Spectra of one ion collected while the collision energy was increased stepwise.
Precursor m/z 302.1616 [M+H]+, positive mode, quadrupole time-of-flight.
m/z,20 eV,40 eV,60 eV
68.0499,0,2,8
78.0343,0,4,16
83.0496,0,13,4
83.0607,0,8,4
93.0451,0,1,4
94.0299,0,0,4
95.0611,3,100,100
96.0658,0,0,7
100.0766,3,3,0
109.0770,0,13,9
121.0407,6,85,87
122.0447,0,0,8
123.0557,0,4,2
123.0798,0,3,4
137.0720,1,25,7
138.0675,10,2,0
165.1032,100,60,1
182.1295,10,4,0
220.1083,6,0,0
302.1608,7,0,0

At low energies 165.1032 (C9H13N2O+) dominates the spectrum; 95.0611 (C5H7N2+) does so at high energies.
- Top-ranked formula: C15H19N5O2
- Elucidated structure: C1COC(c2cnn(C)c2)C(NC(=O)Nc2cccnc2)C1
- What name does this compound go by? 3-[(2R,3S)-2-(1-methyl-1H-pyrazol-4-yl)oxan-3-yl]-1-(pyridin-3-yl)urea
